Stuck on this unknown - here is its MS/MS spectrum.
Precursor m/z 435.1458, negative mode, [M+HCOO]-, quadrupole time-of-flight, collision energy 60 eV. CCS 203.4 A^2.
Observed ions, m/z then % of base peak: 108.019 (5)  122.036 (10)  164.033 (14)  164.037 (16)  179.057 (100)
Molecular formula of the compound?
C17H22N6O3S
Substructures:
amide, imidazole, thiazole, pyrimidine
Enter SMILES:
Cc1nc(CCNC(=O)CCCn2cnc3c2c(=O)n(C)c(=O)n3C)cs1
